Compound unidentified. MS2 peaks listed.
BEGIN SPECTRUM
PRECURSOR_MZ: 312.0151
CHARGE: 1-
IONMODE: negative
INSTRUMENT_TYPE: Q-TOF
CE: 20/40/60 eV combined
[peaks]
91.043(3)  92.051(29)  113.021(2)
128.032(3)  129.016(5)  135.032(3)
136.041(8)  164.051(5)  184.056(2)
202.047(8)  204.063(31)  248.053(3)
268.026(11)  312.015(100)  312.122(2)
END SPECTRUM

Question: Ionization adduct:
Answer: [M-H]-
Question: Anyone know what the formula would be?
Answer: C13H9F2NO4S
Question: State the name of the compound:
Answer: 4-(3,5-difluorobenzenesulfonamido)benzoic acid
Question: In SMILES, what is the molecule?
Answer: O=C(O)c1ccc(NS(=O)(=O)c2cc(F)cc(F)c2)cc1
